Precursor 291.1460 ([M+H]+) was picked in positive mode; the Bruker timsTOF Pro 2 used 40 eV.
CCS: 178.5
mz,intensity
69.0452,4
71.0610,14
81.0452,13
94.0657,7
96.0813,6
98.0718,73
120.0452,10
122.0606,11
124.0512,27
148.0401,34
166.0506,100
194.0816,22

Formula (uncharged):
C14H18N4O3
Substructures:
ester, amide, pyrazole
Elucidated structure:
CCOC(=O)c1c(C)[nH]c(C(=O)Nc2cnn(C)c2)c1C
